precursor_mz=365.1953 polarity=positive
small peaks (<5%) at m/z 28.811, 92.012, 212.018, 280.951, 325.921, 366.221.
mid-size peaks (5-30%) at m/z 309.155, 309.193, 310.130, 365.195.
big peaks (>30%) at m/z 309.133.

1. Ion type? [M+Na]+
2. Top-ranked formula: C19H26N4O2
3. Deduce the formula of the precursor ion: C19H26N4NaO2+
4. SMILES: c1cc2c(cc1OCCC)CCN(C(=O)c1cn(C(C)(C)C)nn1)C2
5. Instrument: Bruker timsTOF Pro 2
6. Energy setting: 40 eV
7. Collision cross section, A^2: 207.6
